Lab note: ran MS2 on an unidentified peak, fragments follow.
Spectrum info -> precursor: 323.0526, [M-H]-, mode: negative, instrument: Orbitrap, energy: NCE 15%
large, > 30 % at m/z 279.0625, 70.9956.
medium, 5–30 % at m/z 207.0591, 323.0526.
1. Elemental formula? C14H16N2O3S2
2. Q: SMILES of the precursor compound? CCc1sc(C(=O)NCc2nc(C)c(C(=O)O)s2)cc1C
